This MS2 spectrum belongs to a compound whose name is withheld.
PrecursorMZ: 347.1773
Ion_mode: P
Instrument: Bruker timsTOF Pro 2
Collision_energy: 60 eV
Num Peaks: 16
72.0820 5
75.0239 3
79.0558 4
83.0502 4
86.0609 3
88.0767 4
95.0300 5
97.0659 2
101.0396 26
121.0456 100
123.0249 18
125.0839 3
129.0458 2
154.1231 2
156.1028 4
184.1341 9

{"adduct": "[M+H]+", "neutral_mass": "346.1693", "precursor_ion": "C19H24FN2O3+", "fragments": "184.1341 C10H18NO2+, 156.1028 C8H14NO2+, 95.0300 C6H4F+, 88.0767 C4H10NO+, 72.0820 C4H10N+", "formula": "C19H23FN2O3", "rdbe": "9", "groups": "tertiary amine, benzene ring, aryl fluoride", "smiles": "Fc1ccc(-c2cnc(CN3CCOCC4(CCOCC4)C3)o2)cc1", "name": "11-{[5-(4-fluorophenyl)-1,3-oxazol-2-yl]methyl}-3,8-dioxa-11-azaspiro[5.6]dodecane"}
